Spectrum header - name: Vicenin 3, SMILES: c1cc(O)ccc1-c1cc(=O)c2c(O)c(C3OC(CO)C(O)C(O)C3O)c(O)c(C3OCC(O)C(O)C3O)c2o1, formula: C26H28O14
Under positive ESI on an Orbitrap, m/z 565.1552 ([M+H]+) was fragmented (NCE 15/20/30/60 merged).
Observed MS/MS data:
mz,intensity,formula
565.1547,73,C26H29O14+
547.1442,100,C26H27O13+
529.1339,41,C26H25O12+
499.1233,35,C25H23O11+
481.1124,30,C25H21O10+
469.1128,44,C24H21O10+
457.1123,63,C23H21O10+
445.1124,53,C22H21O10+
397.0921,39,C21H17O8+
379.0812,33,C21H15O7+
351.0863,36,C20H15O6+
349.0702,34,C20H13O6+
337.0708,59,C19H13O6+
333.0756,27,
325.0707,91,C18H13O6+
321.0759,48,C19H13O5+
307.0602,65,C18H11O5+
295.0602,95,C17H11O5+
294.0525,27,C17H10O5+
121.0280,34,
